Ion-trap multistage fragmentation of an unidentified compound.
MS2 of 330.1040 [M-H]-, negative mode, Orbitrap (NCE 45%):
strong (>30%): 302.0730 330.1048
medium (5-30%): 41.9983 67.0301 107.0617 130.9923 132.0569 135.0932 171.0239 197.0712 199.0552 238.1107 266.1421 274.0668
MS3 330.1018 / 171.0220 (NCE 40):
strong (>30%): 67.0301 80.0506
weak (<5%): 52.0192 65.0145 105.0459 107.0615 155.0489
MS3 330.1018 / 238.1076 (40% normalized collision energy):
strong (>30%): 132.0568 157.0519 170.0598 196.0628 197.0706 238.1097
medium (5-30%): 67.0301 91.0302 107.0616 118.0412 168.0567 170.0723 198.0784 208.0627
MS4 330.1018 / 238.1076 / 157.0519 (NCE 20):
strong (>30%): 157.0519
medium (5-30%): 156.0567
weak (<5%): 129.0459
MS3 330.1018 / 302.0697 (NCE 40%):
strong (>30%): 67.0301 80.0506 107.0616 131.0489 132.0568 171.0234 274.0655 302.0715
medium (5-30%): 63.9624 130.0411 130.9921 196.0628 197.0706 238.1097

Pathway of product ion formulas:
C15H16N5O2S-, minus C2H4 gives C13H12N5O2S-
Q: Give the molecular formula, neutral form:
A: C15H17N5O2S
Q: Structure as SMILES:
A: O=S(=O)(Nc1cccc2cn[nH]c12)c1ccnn1CC1CCC1
